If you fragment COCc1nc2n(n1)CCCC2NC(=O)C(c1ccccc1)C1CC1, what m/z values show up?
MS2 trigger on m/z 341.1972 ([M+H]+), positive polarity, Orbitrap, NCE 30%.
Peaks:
131.085:100[C10H11+] 166.097:62[C8H12N3O+] 171.055:62 183.124:40[C8H15N4O+] 264.150:37 200.082:24[C11H10N3O+] 281.177:19[C17H21N4+] 142.122:18 195.088:12[C8H11N4O2+] 169.109:10[C7H13N4O+] 309.173:10
